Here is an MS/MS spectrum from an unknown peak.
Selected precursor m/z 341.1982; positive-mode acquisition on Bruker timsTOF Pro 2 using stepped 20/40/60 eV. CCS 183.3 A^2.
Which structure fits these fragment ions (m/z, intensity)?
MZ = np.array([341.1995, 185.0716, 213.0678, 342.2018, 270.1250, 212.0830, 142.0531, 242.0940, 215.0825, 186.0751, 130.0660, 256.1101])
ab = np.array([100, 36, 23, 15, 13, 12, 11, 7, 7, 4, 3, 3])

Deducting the [M+H]+ adduct from the precursor gives 341.1982 - 1.0073 = 340.1909 Da.
Considering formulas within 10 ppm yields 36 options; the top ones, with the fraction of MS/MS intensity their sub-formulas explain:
C10H26FN8O2P +2.6 ppm, 58%
C19H24N4O2 +2.9 ppm, 64%
C9H22F2N10O2 +4.1 ppm, 50%
Assigned: C19H24N4O2; ppm error +2.9; rings + double bonds 10.
Fragment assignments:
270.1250 C15H16N3O2+, loss of C4H9N
242.0940 C13H12N3O2+, loss of C6H13N
215.0825 C12H11N2O2+, loss of C7H14N2
213.0678 C12H9N2O2+, loss of C7H16N2
212.0830 C12H10N3O+, loss of C7H15NO
185.0716 C11H9N2O+, loss of C8H16N2O
142.0531 C9H6N2+, loss of C10H19N2O2
Fragment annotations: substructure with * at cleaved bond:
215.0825 *C(=O)c1nn(-c2ccccc2)c(C)cc1=O
213.0678 *C(=O)c1nn(-c2ccccc2)c(C)cc1=O
185.0716 *c1nn(-c2ccccc2)c(C)cc1=O
Confirmed: CCN1CCCN(C(=O)c2nn(-c3ccccc3)c(C)cc2=O)CC1 (C19H24N4O2).
